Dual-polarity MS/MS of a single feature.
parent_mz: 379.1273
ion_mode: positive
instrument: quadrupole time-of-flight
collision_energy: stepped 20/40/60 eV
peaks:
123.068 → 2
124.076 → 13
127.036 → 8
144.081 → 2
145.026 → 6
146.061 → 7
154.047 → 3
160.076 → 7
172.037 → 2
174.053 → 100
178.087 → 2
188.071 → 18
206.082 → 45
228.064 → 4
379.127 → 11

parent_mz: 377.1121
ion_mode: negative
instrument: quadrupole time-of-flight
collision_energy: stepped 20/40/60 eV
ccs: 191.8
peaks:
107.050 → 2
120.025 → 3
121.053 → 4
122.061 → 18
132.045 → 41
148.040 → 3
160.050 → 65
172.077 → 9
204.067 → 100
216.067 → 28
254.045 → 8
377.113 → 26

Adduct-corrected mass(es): 378.1200 from 379.1273 as [M+H]+; 378.1194 from 377.1121 as [M-H]-.
{"formula": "C19H17F3N2O3", "fragments": "from the [M+H]+ precursor, 206.082 C11H12NO3+; 174.053 C8H7F3N+; 146.061 C9H8NO+; 145.026 C7H4F3+; 124.076 C7H10NO+", "smiles": "Cc1ccc(NC(=O)C2CC(=O)N(c3cccc(C(F)(F)F)c3)C2)c(O)c1"}
